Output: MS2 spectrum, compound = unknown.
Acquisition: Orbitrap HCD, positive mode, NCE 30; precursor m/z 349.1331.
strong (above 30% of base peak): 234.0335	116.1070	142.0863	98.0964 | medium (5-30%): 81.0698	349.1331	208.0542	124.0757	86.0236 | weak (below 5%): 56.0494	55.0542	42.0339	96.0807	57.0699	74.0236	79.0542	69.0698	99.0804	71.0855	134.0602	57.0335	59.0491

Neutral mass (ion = [M+H]+): 349.1331 - 1.0073 = 348.1258 Da.
Formula: C16H20N4O3S, +0.6 ppm, RDBE 9 (one of 44 candidates at 5 ppm).
Explaining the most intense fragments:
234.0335 C10H8N3O2S+, loss of C6H13NO
142.0863 C7H12NO2+, loss of C9H9N3OS
116.1070 C6H14NO+, loss of C10H7N3O2S
98.0964 C6H12N+, loss of C10H9N3O3S
81.0698 C6H9+, loss of C10H12N4O3S
Substructures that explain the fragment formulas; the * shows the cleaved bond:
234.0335 *C(=O)Nc1nnc(-c2ccc(OC)cc2)s1
142.0863 *C(=O)N1CC(O)C(C)(C)C1
116.1070 *N1CC(O)C(C)(C)C1
98.0964 *C1CN(*)CC1(C)C
Our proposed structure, COc1ccc(-c2nnc(NC(=O)N3CC(O)C(C)(C)C3)s2)cc1, matches the formula C16H20N4O3S.
